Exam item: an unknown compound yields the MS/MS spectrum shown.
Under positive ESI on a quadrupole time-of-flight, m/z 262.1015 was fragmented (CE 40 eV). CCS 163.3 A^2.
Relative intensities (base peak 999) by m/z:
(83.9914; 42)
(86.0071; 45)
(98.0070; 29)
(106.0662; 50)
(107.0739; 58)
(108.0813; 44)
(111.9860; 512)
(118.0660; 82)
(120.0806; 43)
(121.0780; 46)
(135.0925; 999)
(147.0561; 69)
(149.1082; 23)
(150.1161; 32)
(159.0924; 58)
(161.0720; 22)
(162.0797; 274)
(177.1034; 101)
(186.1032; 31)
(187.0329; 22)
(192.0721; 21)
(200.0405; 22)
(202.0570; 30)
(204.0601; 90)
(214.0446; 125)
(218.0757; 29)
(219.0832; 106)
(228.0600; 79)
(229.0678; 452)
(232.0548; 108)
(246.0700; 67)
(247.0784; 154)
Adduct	[M+H]+
Formula	C13H15N3OS
Smiles	Cc1c(NC(=O)c2cscn2)cccc1N(C)C
